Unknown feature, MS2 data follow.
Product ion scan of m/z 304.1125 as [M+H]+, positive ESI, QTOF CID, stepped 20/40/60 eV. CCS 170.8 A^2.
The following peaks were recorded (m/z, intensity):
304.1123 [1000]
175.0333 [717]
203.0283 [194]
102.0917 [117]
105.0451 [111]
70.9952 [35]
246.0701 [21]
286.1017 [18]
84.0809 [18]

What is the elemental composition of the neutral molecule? C15H17N3O2S
Translate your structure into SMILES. CC1CN(C(=O)Cc2csc(-c3ccccn3)n2)CCO1
